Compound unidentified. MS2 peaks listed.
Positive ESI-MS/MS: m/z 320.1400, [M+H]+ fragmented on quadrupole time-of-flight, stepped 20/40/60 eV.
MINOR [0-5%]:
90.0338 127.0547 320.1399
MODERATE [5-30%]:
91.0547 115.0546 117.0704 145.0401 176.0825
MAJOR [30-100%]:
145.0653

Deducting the [M+H]+ adduct from the precursor gives 320.1400 - 1.0073 = 319.1327 Da.
Only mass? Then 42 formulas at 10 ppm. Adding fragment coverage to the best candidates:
C16H18FN3O3 -1.6 ppm, 100%
C19H17N3O2 +2.0 ppm, 100%
C9H15F2N9O2 +3.3 ppm, 92%
C12H14FN9O +6.9 ppm, 100%
C16H21N3O2S -8.5 ppm, 100%
Candidate C19H17N3O2 preferred (+2.0 ppm, RDBE 13); candidates such as C16H18FN3O3 achieve the same coverage only with more heteroatom kinds.
Observed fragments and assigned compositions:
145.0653 C10H9O+, loss of C9H9N3O
145.0401 C8H5N2O+, loss of C11H13NO
117.0704 C9H9+, loss of C10H9N3O2
115.0546 C9H7+, loss of C10H11N3O2
91.0547 C7H7+, loss of C12H11N3O2
Explained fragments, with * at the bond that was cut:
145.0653 *C(C)c1cc2ccccc2o1
145.0401 *C(=O)c1n[nH]c2ccccc12
It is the C19H17N3O2 compound drawn as c1c(C(C)N(C)C(=O)c2n[nH]c3ccccc23)oc2ccccc12.
